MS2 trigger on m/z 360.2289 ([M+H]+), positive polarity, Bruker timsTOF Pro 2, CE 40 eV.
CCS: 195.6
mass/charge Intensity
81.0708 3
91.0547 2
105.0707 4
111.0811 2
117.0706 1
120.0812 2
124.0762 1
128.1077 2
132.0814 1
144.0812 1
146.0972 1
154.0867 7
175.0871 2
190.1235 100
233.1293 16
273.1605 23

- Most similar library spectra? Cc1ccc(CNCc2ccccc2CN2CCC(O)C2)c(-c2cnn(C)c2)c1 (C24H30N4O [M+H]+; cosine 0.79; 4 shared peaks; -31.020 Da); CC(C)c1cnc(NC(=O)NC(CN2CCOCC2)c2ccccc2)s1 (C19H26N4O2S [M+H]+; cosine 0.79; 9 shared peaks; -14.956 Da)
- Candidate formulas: C20H29N3O3 (+2.0 ppm), C14H30N7O2P (+4.9 ppm), C13H26FN9O2 (+6.3 ppm), C25H29NO (-9.2 ppm); 28 CHNOPSFCl formulas within 10 ppm
- Formula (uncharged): C20H29N3O3
- Assigned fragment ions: 273.1605 C16H21N2O2+; 233.1293 C13H17N2O2+; 190.1235 C12H16NO+; 154.0867 C8H12NO2+; 105.0707 C8H9+
- Connectivity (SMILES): O=C(NC(CN1CCOCC1)c1ccccc1)N1CC2(CCOCC2)C1
